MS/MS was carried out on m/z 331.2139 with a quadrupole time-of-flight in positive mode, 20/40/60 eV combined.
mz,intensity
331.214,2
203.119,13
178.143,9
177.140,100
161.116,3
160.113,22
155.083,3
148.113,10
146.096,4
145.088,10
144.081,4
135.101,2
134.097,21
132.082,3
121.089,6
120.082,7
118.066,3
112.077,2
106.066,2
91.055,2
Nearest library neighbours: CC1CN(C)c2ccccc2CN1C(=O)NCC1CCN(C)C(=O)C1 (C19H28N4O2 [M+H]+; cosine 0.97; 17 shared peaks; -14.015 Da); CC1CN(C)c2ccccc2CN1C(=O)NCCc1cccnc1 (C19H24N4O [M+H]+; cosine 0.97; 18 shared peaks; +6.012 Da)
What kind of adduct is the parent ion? [M+H]+
Mass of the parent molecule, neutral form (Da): 330.2056
Possible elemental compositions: C10H28ClFN8O (+2.3 ppm), C18H26N4O2 (+3.2 ppm), C15H30ClF3N2 (+5.0 ppm); 19 CHNOPSFCl formulas within 10 ppm
Anyone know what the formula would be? C18H26N4O2
Assign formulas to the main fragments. 203.119 C12H15N2O+; 177.140 C11H17N2+; 160.113 C11H14N+; 148.113 C10H14N+; 134.097 C9H12N+
IHD? 8
Can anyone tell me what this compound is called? N-[2-(cyclopropylformamido)ethyl]-1,3-dimethyl-2,3,4,5-tetrahydro-1H-1,4-benzodiazepine-4-carboxamide
Please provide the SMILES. CC1CN(C)c2ccccc2CN1C(=O)NCCNC(=O)C1CC1
